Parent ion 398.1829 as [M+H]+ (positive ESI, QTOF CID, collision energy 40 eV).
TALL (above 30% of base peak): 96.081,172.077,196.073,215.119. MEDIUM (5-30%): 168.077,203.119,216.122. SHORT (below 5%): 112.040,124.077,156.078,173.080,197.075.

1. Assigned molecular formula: C20H23N5O4
2. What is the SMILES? COc1cc(OC)nc(NC(=O)CN2CCC(c3nc4ccccc4o3)CC2)n1
3. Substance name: 2-[4-(1,3-benzoxazol-2-yl)piperidin-1-yl]-N-(4,6-dimethoxypyrimidin-2-yl)acetamide
